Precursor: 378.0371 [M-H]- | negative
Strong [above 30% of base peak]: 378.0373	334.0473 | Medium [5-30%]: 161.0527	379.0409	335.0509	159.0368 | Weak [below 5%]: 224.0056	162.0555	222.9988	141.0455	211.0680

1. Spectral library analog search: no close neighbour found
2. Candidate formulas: C10H11ClFN7O6 (+0.1 ppm), C16H11F2N3O4S (+1.4 ppm), C13H15ClF5NO2S (+3.1 ppm), C22H6F5N (+6.2 ppm), C11H15ClF4N3O3P (-8.4 ppm); 165 CHNOPSFCl formulas within 10 ppm
3. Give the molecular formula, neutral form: C16H11F2N3O4S
4. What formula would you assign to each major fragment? 334.0473 C15H10F2N3O2S-, 159.0368 C9H4FN2-
5. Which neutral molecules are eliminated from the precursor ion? CO2 (carbon dioxide) to 334.0473
6. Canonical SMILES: O=C(O)c1cc(F)ccc1NS(=O)(=O)c1cnn(-c2ccccc2F)c1
7. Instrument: Bruker timsTOF Pro 2
8. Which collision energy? 20 eV
9. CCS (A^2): 178.0
